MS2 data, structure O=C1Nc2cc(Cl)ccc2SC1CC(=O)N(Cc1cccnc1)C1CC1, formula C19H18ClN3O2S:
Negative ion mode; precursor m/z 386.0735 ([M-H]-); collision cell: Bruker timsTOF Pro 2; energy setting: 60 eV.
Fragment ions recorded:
131.9916; 7 C7H2NS-
147.9862; 6 C7H2NOS-
156.9757; 10 C9HOS-
157.9837; 49 C6H5ClNS-
167.9680; 100 C7H3ClNS-
183.9636; 7 C7H3ClNOS-
